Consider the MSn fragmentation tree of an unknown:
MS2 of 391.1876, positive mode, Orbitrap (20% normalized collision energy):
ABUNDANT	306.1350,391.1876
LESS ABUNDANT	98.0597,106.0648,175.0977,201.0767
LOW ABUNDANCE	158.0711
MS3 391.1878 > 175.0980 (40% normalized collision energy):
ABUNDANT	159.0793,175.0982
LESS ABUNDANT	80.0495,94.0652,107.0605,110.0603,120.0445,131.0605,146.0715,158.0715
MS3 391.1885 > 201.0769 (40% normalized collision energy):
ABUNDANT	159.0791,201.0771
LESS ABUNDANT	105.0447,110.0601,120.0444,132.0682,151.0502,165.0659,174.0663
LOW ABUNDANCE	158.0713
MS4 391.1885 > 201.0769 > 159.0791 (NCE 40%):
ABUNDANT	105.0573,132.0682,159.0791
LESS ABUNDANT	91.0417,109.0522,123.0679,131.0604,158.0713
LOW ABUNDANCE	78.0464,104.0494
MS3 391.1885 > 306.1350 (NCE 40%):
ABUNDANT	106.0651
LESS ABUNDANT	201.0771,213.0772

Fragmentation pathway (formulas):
C21H23N6O2+ -(C12H12N2O2)-> C9H11N4+
C21H23N6O2+ -(C11H14N2O)-> C10H9N4O+ -(CNO)-> C9H9N3+
C21H23N6O2+ -(C4H7NO)-> C17H16N5O+
Adduct: [M+H]+
Formula: C21H22N6O2
Smiles: O=C(NCc1ccc(-n2ccnc2)nc1)Nc1ccc(CN2CCCC2=O)cc1
